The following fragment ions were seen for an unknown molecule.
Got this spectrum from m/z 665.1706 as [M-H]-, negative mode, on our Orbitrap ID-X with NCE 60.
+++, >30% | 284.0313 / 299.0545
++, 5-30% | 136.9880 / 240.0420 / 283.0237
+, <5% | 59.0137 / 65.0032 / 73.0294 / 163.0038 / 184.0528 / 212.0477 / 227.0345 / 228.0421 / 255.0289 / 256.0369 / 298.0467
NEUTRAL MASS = 666.1796
FRAGMENTS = 299.0545 C16H11O6-, 284.0313 C15H8O6-, 283.0237 C15H7O6-
DIAGNOSTIC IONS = 59.0137 = acetate or sugar cross-ring ion
FORMULA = C30H34O17
RDBE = 14
SMILES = COc1ccc(-c2cc(=O)c3c(O)cc(OC4OC(CO)C(O)C(O)C4OC4OC(COC(C)=O)C(O)C(O)C4O)c(O)c3o2)cc1
NAME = 7-[2-O-(6-O-Acetyl-beta-D-allopyranosyl)-beta-D-glucopyranosyloxy]-5,8-dihydroxy-4'-methoxyflavone
MAIN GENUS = Sideritis
